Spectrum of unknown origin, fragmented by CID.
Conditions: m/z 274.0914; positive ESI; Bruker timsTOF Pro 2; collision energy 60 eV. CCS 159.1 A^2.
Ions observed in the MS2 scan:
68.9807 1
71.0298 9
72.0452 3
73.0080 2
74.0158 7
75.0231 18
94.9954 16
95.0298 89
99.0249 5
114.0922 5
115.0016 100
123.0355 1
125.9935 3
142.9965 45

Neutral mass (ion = [M+H]+): 274.0914 - 1.0073 = 273.0841 Da.
25 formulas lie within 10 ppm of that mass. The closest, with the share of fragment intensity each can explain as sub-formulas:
C12H14ClF2N3 -1.1 ppm, 81%
C12H16FNO3S +2.3 ppm, 100%
C10H13F2N5S -6.8 ppm, 85%
Selected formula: C12H16FNO3S (error +2.3 ppm, RDBE 5).
Sub-formulas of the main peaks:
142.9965 C6H4FOS+, loss of C6H13NO2
115.0016 C5H4FS+, loss of C7H13NO3
114.0922 C6H12NO+, loss of C6H5FO2S
95.0298 C6H4F+, loss of C6H13NO3S
94.9954 C5H3S+, loss of C7H14FNO3
75.0231 C6H3+, loss of C6H14FNO3S
Structure: O=S(=O)(CCC(=O)NCCC)c1ccc(F)cc1 (C12H16FNO3S).
